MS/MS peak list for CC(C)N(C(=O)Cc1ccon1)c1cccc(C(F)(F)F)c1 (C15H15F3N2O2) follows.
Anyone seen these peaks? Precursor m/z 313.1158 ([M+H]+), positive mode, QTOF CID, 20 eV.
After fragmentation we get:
82.029 (0.13) 110.024 (0.54)
162.053 (0.18) 204.100 (0.25)
251.064 (0.03) 253.060 (0.14)
271.070 (1.00) 313.117 (0.36)
